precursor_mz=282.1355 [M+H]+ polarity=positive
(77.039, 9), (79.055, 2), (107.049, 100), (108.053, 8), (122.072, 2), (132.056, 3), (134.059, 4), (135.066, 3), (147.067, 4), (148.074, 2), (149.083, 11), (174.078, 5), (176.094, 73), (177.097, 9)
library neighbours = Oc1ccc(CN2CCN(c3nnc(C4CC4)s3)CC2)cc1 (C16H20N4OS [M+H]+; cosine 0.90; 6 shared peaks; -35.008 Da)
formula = C15H15N5O
precursor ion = C15H16N5O+
groups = phenol, benzene ring, pyridine, pyrimidine
smiles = CN(Cc1ccc(O)cc1)c1ncnc2nc(N)ccc12
name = 4-[({7-aminopyrido[2,3-d]pyrimidin-4-yl}(methyl)amino)methyl]phenol
instrument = Bruker timsTOF Pro 2
collision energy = 40 eV
ccs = 164.8
